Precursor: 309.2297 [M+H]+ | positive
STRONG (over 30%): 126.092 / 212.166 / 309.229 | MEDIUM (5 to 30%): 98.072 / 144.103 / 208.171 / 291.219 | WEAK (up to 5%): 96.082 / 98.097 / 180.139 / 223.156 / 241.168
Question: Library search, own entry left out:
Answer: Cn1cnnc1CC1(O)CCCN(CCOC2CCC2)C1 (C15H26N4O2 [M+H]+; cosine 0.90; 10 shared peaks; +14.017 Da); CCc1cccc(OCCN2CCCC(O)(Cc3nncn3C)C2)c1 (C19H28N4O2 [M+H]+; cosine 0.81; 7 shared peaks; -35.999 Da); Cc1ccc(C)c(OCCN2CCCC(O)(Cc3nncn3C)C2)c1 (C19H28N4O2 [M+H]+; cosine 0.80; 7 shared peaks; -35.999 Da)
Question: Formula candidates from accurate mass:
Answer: C13H29FN4O3 (+0.2 ppm), C16H28N4O2 (+3.9 ppm), C11H29ClN8 (+6.7 ppm); 11 CHNOPSFCl formulas within 10 ppm
Question: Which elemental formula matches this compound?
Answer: C16H28N4O2
Question: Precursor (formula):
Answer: C16H29N4O2+
Question: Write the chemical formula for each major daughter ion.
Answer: 212.166 C12H22NO2+, 208.171 C13H22NO+, 126.092 C7H12NO+
Question: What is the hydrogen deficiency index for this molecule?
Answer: 5
Question: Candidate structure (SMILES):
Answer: Cn1cnnc1CC1(O)CCCN(CCOCC2CCC2)C1
Question: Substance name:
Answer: 1-[2-(cyclobutylmethoxy)ethyl]-3-[(4-methyl-4H-1,2,4-triazol-3-yl)methyl]piperidin-3-ol
Question: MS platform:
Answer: Bruker timsTOF Pro 2
Question: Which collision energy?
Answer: 20/40/60 eV combined
Question: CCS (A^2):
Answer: 171.6
